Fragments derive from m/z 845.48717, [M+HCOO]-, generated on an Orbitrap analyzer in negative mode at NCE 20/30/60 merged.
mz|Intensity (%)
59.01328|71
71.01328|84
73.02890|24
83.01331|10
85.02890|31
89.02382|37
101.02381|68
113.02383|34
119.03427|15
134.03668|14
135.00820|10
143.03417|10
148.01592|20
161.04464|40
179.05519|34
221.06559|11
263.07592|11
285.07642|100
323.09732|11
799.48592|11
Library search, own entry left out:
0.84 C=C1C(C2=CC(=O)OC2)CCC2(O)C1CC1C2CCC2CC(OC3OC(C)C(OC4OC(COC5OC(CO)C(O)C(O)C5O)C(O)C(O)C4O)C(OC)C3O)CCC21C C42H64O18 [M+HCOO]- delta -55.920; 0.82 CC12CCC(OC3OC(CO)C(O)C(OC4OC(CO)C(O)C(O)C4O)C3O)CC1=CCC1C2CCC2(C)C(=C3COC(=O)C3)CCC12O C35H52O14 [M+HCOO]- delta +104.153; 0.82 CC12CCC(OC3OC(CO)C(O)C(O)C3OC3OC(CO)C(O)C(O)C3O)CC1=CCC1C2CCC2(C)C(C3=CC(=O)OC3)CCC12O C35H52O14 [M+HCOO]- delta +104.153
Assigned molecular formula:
C42H72O14
Assigned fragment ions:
179.05519 C6H11O6-; 161.04464 C6H9O5-; 113.02383 C5H5O3-; 101.02381 C4H5O3-; 89.02382 C3H5O3-; 85.02890 C4H5O2-; 71.01328 C3H3O2-; 59.01328 C2H3O2-
Annotation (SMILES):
CC(CCC(OC1OC(COC2OC(CO)C(O)C(O)C2O)C(O)C(O)C1O)C(C)(C)O)C1CCC2(C)C3CC=C4C(CCC(O)C4(C)C)C3(C)C(O)CC12C
Chemical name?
Mogroside IIA1
